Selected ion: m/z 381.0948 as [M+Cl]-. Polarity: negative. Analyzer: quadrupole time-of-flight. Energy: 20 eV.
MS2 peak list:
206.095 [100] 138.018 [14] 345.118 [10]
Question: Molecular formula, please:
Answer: C17H16F2N4O2
Question: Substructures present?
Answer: amide, nitrile, benzene ring, pyrazole, aryl fluoride
Question: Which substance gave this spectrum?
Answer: 4-cyano-2,6-difluoro-N-{[(2R,3S)-2-(1H-pyrazol-5-yl)oxan-3-yl]methyl}benzamide
Question: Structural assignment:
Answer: N#Cc1cc(F)c(C(=O)NCC2CCCOC2c2ccn[nH]2)c(F)c1
